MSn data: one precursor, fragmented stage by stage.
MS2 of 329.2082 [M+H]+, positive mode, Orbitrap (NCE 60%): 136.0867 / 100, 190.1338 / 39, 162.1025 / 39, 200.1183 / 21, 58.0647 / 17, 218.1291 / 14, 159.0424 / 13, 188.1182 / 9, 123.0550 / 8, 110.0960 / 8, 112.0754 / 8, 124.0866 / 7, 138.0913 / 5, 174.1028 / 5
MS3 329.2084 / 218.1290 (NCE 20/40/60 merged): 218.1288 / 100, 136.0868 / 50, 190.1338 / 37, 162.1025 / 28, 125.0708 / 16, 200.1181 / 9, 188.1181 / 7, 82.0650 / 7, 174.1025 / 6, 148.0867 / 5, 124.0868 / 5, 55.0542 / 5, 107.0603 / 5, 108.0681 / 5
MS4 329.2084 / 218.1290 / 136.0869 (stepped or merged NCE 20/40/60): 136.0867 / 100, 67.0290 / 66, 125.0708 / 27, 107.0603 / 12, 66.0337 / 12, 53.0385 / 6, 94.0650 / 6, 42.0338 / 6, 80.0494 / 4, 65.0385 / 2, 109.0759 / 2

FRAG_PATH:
C17H25N6O+, minus C5H9N3 gives C12H16N3O+, minus C5H6O gives C7H10N3+
FORMULA: C17H24N6O
NAME: 1-(4,6-dimethyl-2-pyrimidinyl)-N-[2-(1H-pyrazol-1-yl)ethyl]-4-piperidinecarboxamide
SMILES: Cc1cc(C)nc(N2CCC(C(=O)NCCn3cccn3)CC2)n1
